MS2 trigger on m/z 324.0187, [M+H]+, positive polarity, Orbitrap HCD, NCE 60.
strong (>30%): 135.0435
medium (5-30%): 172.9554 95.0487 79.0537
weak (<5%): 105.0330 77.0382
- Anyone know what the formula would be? C15H11Cl2NO3
- Present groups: amide; benzene ring; aryl chloride
- Best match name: Alda-1
- Structure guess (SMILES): O=C(NCc1ccc2c(c1)OCO2)c1c(Cl)cccc1Cl
